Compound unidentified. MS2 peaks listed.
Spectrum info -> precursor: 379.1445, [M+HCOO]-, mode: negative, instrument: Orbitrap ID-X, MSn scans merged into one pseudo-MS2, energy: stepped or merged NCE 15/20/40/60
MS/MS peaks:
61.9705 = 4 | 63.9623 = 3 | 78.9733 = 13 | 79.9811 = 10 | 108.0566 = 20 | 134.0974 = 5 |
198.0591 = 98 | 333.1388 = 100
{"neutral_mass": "334.1463", "precursor_ion": "C17H23N4O4S-", "fragments": "333.1388 C16H21N4O2S-, 198.0591 C9H12NO2S-, 108.0566 C5H6N3-, 79.9811 H2NO2S-, 78.9733 HNO2S-, 61.9705 NOS-", "neutral_losses": "CH2O2 (formic acid from the adduct) to 333.1388", "formula": "C16H22N4O2S", "rdbe": "8", "smiles": "Cc1ccc(NCCNS(=O)(=O)c2cc(C)c(C)cc2C)nn1"}
